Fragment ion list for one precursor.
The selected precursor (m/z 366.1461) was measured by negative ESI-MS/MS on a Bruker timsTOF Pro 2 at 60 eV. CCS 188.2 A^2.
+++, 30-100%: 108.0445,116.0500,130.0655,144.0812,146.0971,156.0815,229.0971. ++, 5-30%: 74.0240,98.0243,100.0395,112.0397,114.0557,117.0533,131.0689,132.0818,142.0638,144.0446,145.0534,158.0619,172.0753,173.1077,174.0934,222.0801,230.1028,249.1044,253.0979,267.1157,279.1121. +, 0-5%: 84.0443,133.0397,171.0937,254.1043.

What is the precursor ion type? [M-H]-. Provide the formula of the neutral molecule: C20H21N3O4. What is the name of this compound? 5-{[1-(6-methyl-2-oxo-1,2-dihydropyridine-3-carbonyl)-2,3-dihydro-1H-indol-3-yl]methyl}morpholin-3-one. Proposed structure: Cc1ccc(C(=O)N2CC(CC3COCC(=O)N3)c3ccccc32)c(=O)[nH]1.
